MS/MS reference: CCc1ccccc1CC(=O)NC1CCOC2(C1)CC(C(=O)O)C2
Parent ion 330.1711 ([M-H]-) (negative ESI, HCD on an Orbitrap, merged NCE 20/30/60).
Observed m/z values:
{[330.171,100] (C19H24NO4-) | [210.077,18] (C10H12NO4-) | [41.998,16] (CNO-) | [184.098,12] (C9H14NO3-) | [119.087,4] (C9H11-) | [167.071,2] (C9H11O3-) | [256.170,2] (C17H22NO-)}
